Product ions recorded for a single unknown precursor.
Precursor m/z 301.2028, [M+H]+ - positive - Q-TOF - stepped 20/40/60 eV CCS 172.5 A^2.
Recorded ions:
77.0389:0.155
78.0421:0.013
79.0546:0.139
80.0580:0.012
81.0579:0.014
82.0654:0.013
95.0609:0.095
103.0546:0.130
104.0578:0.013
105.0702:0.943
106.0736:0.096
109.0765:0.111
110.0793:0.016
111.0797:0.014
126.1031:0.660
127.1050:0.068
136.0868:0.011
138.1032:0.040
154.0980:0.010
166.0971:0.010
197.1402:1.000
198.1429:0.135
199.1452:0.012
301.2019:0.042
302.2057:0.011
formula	C17H24N4O
smiles	Cc1nn(C)c(C)c1NC(=O)CN(C)C(C)c1ccccc1
